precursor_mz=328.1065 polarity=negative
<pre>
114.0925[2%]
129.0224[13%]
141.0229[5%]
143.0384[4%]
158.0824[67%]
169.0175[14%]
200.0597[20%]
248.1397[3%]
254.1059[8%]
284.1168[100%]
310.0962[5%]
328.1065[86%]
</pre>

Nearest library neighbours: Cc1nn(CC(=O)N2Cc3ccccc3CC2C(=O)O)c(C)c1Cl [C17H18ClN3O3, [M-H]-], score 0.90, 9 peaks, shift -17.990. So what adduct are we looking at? [M-H]-. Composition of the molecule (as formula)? C14H20ClN3O4. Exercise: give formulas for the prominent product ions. 284.1168 C13H19ClN3O2-, 200.0597 C8H11ClN3O-, 158.0824 C7H12NO3-. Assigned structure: Cc1nn(CC(=O)N(CC(=O)O)C2CCOCC2)c(C)c1Cl. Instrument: Bruker timsTOF Pro 2. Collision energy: 20 eV. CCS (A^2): 181.1.
